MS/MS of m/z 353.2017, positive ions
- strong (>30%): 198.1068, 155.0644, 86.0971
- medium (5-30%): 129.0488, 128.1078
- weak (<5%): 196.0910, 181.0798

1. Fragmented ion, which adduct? [M+H]+
2. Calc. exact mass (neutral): 352.1933
3. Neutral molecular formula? C17H28N4O2S
4. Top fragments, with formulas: 198.1068 C9H16N3S+; 181.0798 C9H13N2S+; 155.0644 C7H11N2S+; 129.0488 C5H9N2S+; 128.1078 C7H14NO+; 86.0971 C5H12N+
5. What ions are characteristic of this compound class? 86.0971 = leucine/isoleucine immonium
6. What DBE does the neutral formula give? 6
7. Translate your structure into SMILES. CCc1cnc(N2CCN(C(=O)C(NC(C)=O)C(C)CC)CC2)s1
8. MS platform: Bruker timsTOF Pro 2
9. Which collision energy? 40 eV
10. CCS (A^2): 179.8
